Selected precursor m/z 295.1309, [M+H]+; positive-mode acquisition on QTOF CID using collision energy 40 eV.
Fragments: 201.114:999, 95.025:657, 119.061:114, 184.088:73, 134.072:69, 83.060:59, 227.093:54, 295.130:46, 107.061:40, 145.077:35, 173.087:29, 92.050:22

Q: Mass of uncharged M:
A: 294.1229
Q: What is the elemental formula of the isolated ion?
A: C15H15N6O+
Q: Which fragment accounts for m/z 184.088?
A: C11H10N3+
Q: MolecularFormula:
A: C15H14N6O
Q: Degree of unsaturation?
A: 12
Q: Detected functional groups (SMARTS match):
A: amide, benzene ring, pyrazole
Q: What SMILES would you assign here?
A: O=C(Nc1cccc(-c2nc(C3CC3)n[nH]2)c1)c1cn[nH]c1
